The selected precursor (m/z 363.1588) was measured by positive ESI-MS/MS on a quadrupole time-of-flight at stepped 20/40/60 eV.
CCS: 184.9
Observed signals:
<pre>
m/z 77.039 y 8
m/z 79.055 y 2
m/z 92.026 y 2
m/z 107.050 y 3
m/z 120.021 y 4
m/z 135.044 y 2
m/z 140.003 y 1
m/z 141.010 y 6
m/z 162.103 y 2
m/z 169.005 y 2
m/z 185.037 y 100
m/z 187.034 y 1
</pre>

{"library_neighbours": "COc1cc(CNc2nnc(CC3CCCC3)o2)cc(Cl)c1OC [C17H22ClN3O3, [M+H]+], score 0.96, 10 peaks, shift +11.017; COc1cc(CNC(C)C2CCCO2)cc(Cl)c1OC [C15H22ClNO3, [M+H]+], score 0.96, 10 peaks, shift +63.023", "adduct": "[M+H]+", "candidate_formulas": "C18H23ClN4O2 (+1.6 ppm), C14H28ClFO7 (+2.1 ppm), C17H31O2PS2 (+3.4 ppm), C11H19F5N6O2 (+7.1 ppm); 86 CHNOPSFCl formulas within 10 ppm", "formula": "C18H23ClN4O2", "smiles": "COc1cc(CNC2CCN(c3ncccn3)CC2)cc(Cl)c1OC"}
